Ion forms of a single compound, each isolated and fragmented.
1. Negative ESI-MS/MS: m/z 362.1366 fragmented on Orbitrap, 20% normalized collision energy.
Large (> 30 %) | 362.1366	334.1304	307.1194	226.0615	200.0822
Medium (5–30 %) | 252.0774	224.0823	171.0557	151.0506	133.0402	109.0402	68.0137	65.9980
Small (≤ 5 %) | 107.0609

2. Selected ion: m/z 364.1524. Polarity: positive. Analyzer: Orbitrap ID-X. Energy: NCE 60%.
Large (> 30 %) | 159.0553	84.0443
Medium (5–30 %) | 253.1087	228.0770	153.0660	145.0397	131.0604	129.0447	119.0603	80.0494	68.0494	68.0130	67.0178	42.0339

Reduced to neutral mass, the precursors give 363.1439 from 362.1366 as [M-H]-, 363.1451 from 364.1524 as [M+H]+.
Which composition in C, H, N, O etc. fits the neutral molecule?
C18H17N7O2
Fragment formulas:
from the [M+H]+ precursor, 228.0770 C12H10N3O2+, 68.0494 C4H6N+, 42.0339 C2H4N+
Annotated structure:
c1(-c2nc(C)cc(=O)[nH]2)cccc(NC(=O)c2cn(CCCC#N)nn2)c1
